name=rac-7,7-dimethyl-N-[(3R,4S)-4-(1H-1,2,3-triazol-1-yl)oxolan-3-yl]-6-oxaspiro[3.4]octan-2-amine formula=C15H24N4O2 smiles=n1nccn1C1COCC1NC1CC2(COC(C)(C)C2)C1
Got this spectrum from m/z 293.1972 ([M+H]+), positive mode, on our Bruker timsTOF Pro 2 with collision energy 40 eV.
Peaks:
{"productMz": [69.070,77.038,79.054,91.054,93.070,105.070,126.079,127.087],
 "abundance": [32,48,35,38,62,21,100,56],
 "ion": ["C5H9+","C6H5+","C6H7+","C7H7+","C7H9+","C8H9+","",""]}
